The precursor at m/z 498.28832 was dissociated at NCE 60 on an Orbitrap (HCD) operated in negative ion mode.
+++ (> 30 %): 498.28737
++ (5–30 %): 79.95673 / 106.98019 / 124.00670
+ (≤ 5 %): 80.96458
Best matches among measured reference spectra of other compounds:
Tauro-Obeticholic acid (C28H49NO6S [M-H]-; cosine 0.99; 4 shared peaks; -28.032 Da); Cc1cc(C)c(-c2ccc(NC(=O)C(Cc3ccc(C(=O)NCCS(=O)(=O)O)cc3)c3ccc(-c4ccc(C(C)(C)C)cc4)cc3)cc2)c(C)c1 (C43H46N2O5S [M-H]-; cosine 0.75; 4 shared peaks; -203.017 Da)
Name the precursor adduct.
[M-H]-
Which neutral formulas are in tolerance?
C21H46ClN5O4S (-0.6 ppm), C19H40ClF2N9O2 (-1.1 ppm), C22H39ClFN9O (+1.2 ppm), C26H45NO6S (-2.3 ppm), C24H45ClF3N3S (-3.8 ppm); 49 CHNOPSFCl formulas within 5 ppm
Predicted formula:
C26H45NO6S
Annotate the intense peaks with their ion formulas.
124.00670 C2H6NO3S-; 106.98019 C2H3O3S-; 80.96458 HO3S-; 79.95673 O3S-
Fingerprint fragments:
124.00670 = taurine, 79.95673 = SO3 radical anion
Metabolite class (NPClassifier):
Terpenoids > Steroids > Cholane steroids
Best-matching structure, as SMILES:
C12CC(O)CCC1(C)C1CCC3(C)C(C(C)CCC(=O)NCCS(=O)(=O)O)CCC3C1C(O)C2
Top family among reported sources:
Hominidae
